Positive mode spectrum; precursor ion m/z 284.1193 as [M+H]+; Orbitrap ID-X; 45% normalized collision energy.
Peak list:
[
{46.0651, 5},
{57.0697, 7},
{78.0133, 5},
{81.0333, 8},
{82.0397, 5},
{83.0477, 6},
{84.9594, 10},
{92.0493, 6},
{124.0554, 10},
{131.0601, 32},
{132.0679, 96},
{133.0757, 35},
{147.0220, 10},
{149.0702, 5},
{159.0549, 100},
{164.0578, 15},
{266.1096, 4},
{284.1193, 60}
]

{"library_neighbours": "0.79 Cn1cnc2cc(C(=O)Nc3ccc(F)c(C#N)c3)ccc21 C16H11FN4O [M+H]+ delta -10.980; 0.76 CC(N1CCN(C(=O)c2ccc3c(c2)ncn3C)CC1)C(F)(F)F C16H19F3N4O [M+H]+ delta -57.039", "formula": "C16H14FN3O", "neutral_losses": "H2O (water) to 266.1096", "rdbe": "11", "smiles": "Cc1ccc(F)cc1NC(=O)c1ccc2c(c1)ncn2C"}
